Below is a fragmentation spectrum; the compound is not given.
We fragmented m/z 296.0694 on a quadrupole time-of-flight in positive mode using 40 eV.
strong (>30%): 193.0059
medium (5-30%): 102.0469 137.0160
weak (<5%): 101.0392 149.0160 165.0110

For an [M+H]+ ion, the uncharged species has mass 296.0694 - 1.0073 = 295.0621 Da.
Formula: C14H14ClNO4, +3.3 ppm, RDBE 8 (one of 51 candidates at 10 ppm).
Given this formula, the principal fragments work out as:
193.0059 C10H6ClO2+, loss of C4H9NO2
165.0110 C9H6ClO+, loss of C5H9NO3
137.0160 C8H6Cl+, loss of C6H9NO4
102.0469 C8H6+, loss of C6H9ClNO4
101.0392 C8H5+, loss of C6H10ClNO4
Substructure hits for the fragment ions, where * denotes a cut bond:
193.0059 *C(=O)c1oc2c(Cl)cccc2c1C
165.0110 *c1oc2c(Cl)cccc2c1C
Hence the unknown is Cc1c(C(=O)NC(C)(C)C(=O)O)oc2c(Cl)cccc12, corresponding to C14H14ClNO4.
